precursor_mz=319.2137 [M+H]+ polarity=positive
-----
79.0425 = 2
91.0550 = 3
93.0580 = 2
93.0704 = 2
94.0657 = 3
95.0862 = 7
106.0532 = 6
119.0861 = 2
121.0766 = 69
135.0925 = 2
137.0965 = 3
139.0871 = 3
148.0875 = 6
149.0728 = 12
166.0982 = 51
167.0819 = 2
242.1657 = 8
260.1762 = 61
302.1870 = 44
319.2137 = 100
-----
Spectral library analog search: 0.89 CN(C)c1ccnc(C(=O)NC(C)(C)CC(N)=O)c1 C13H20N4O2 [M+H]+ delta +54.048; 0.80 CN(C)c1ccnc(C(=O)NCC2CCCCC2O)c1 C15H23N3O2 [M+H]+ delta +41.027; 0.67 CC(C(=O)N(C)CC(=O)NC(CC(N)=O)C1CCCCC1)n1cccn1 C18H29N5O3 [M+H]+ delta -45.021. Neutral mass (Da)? 318.2056. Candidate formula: C17H26N4O2. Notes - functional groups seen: amide; pyridine. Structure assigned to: 3-cyclohexyl-3-{[4-(dimethylamino)pyridin-2-yl]formamido}propanamide. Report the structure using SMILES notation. CN(C)c1ccnc(C(=O)NC(CC(N)=O)C2CCCCC2)c1. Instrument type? Bruker timsTOF Pro 2. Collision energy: 20/40/60 eV combined. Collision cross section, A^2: 180.7.
